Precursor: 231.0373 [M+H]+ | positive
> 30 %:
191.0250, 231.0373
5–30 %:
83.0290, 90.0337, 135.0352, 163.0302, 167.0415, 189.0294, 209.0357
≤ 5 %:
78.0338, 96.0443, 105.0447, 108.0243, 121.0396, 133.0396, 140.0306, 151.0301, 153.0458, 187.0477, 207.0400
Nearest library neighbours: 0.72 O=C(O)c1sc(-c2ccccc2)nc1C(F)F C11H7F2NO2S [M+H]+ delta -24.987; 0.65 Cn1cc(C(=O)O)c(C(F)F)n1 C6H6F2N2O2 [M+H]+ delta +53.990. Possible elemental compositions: C14H8ClF (+0.7 ppm), C9H5F3N2O2 (-1.3 ppm), C6H12ClFN2O2S (+3.6 ppm); 11 CHNOPSFCl formulas within 5 ppm. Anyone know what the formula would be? C9H5F3N2O2. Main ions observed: 191.0250 C9H4FN2O2+; 167.0415 C8H5F2N2+; 163.0302 C8H4FN2O+. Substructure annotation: carboxylic acid, pyridine, imidazole, trifluoromethyl. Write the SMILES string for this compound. O=C(O)c1c(C(F)(F)F)nc2ccccn12. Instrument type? Orbitrap ID-X. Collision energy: stepped or merged NCE 20/45/60.
